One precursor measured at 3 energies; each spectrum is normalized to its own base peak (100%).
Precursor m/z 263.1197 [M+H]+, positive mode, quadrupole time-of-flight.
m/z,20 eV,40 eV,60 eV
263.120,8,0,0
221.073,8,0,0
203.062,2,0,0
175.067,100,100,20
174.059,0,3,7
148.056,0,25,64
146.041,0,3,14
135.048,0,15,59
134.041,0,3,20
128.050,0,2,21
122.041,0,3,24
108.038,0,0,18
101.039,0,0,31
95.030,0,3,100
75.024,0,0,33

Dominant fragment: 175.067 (C10H8FN2+) at low energy, 95.030 (C6H4F+) at high energy.
Annotated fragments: 175.067 C10H8FN2+, 146.041 C9H5FN+, 128.050 C9H6N+, 95.030 C6H4F+
Empirical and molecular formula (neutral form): C14H15FN2O2
Proper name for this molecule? propyl 2-[1-(4-fluorophenyl)-1H-pyrazol-3-yl]acetate
Output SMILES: CCCOC(=O)Cc1ccn(-c2ccc(F)cc2)n1
